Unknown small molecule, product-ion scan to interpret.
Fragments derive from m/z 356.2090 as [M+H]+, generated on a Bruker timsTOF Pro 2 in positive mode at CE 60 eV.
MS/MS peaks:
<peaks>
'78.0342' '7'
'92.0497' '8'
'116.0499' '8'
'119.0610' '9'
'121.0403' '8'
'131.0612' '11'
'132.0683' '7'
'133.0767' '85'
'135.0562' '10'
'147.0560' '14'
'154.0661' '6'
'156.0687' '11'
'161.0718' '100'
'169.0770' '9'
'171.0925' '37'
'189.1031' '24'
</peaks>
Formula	C19H25N5O2
Groups	amide, alcohol, aniline nitrogen, pyridine, piperidine, pyrazole
Smiles	Cc1cnn(C2C(O)CC2NC(=O)c2cccnc2N2CCCCC2)c1
